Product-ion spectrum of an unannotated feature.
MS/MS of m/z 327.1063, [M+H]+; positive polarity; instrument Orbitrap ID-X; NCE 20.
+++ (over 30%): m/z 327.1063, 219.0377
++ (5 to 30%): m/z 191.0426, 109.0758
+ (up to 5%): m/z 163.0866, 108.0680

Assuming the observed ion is [M+H]+, M is 327.1063 - 1.0073 = 326.0990 Da.
Mass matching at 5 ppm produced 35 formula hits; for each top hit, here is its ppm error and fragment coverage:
C14H13F3N4O2 -0.1 ppm, 100%
C12H10N10O2 +0.6 ppm, 100%
C12H18N6OS2 +2.1 ppm, 100%
C9H14ClF3N8 +2.5 ppm, 100%
C11H14N6O6 +4.7 ppm, 100%
Candidates C14H13F3N4O2 and C12H10N10O2 explain the spectrum equally; C14H13F3N4O2 is correct (-0.1 ppm, RDBE 9).
Annotated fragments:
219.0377 C8H6F3N2O2+, loss of C6H8N2
191.0426 C7H6F3N2O+, loss of C7H8N2O
109.0758 C6H9N2+, loss of C8H5F3N2O2
Portions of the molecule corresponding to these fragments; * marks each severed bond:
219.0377 *C(=O)C(C)n1nc(C(F)(F)F)ccc1=O
191.0426 *C(C)n1nc(C(F)(F)F)ccc1=O
109.0758 *NCc1ccncc1
Confirmed: n1c(C(F)(F)F)ccc(=O)n1C(C)C(=O)NCc1ccncc1 (C14H13F3N4O2).
